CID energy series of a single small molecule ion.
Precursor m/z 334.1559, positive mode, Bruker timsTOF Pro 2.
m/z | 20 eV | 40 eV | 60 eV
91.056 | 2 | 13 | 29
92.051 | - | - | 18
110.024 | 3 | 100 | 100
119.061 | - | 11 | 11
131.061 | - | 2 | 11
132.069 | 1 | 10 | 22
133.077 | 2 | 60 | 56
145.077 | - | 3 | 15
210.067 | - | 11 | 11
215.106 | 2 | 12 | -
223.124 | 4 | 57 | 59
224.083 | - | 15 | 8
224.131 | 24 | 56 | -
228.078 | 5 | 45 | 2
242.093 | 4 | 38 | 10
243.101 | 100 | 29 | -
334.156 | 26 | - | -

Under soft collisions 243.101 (C13H13N3O2+) leads; under hard collisions 110.024 (C5H4NO2+) leads.
Question: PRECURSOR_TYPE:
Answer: [M+H]+
Question: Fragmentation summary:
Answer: 243.101 C13H13N3O2+, 242.093 C13H12N3O2+, 228.078 C12H10N3O2+, 224.131 C15H16N2+, 224.083 C13H10N3O+, 223.124 C15H15N2+, 210.067 C12H8N3O+, 145.077 C9H9N2+
Question: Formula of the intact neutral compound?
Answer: C20H19N3O2
Question: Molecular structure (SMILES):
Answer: Cc1ocnc1C(=O)N1CCN(Cc2ccccc2)c2ccccc21
